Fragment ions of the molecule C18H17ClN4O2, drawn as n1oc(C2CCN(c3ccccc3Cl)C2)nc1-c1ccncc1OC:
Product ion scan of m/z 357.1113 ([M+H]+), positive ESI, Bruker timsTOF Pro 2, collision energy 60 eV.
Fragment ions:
* 80.0499 14 (C5H6N+)
* 93.0449 20 (C5H5N2+)
* 108.0448 13 (C6H6NO+)
* 111.0001 16 (C6H4Cl+)
* 120.0447 100
* 121.0408 55
* 135.0431 16
* 135.0557 52
* 138.0109 20 (C7H5ClN+)
* 150.0664 13 (C7H8N3O+)
* 151.0505 79
* 204.0773 21 (C10H10N3O2+)
CCS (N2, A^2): 189.7
